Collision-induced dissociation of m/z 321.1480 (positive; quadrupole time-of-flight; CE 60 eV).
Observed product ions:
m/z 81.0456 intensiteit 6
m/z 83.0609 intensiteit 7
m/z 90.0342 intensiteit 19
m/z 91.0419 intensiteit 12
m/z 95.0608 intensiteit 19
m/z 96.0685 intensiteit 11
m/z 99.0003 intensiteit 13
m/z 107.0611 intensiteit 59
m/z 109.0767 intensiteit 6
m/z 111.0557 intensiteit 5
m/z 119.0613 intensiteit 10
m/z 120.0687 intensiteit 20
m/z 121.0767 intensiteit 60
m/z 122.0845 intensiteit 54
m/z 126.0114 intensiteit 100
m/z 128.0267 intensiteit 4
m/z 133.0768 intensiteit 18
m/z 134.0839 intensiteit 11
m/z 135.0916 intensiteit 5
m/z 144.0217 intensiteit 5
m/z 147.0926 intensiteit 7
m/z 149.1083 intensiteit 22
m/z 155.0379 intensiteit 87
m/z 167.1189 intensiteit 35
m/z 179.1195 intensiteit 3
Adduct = [M+H]+
Formula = C16H21ClN4O
Smiles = Cc1cc(Cl)cnc1NCC1CCCOC1c1nccn1C
Name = 5-chloro-3-methyl-N-{[(2R,3S)-2-(1-methyl-1H-imidazol-2-yl)oxan-3-yl]methyl}pyridin-2-amine
